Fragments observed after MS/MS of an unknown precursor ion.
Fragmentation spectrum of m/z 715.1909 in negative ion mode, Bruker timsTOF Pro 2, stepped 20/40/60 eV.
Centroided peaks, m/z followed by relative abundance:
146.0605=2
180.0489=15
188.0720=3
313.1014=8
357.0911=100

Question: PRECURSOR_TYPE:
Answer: [2M-H]-
Question: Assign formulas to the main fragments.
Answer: 357.0911 C18H17N2O4S-; 313.1014 C17H17N2O2S-; 180.0489 C9H10NOS-
Question: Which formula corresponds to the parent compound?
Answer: C18H18N2O4S
Question: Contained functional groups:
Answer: carboxylic acid, amide, lactam, benzene ring, thiophene
Question: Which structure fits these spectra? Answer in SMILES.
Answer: CN1C(=O)CC(C(=O)NCc2cccc(C(=O)O)c2)C1c1cccs1
